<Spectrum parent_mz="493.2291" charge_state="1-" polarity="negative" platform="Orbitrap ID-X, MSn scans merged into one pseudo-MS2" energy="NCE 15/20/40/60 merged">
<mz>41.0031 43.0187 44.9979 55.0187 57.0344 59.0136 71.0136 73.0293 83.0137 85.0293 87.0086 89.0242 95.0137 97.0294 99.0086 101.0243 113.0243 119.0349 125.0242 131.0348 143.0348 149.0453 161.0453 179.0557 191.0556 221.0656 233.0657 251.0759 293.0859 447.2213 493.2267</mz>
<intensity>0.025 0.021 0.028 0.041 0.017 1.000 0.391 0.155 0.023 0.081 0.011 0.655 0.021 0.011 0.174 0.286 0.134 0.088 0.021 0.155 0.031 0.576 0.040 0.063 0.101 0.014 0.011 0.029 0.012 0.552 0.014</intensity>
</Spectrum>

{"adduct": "[M+HCOO]-", "formula": "C21H36O10", "precursor_ion": "C22H37O12-", "diagnostic_ions": "113.0243 = hexuronic-acid or hexose ring fragment, 59.0136 = acetate or sugar cross-ring ion", "class": "Terpene glycosides", "np_class": "Terpenoids > Monoterpenoids > Acyclic monoterpenoids", "smiles": "CC(C)=CCCC(C)=CCOC1OC(COC2OCC(O)(CO)C2O)C(O)C(O)C1O", "reported_from": "Hypoxis obtusa, Hypoxis acuminata"}
